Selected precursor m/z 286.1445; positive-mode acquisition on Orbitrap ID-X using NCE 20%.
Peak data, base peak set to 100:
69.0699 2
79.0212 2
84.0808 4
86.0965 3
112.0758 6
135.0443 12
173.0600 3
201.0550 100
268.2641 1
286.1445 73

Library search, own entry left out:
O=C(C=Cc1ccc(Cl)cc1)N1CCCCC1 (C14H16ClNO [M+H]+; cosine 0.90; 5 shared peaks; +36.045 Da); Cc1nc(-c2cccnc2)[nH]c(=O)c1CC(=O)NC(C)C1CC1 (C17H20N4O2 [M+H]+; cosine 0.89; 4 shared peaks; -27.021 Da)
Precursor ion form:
[M+H]+
Neutral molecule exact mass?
285.1365
Candidate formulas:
C10H19N7OS (+0.2 ppm), C12H22F3NOS (-0.7 ppm), C17H19NO3 (+2.6 ppm), C15H21F2NS (+3.3 ppm), C9H23N3O5S (+4.8 ppm); 12 CHNOPSFCl formulas within 5 ppm
Elemental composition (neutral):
C17H19NO3
Enter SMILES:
O=C(C=CC=Cc1ccc2c(c1)OCO2)N1CCCCC1
Compound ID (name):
piperine
Source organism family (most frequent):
Piperaceae
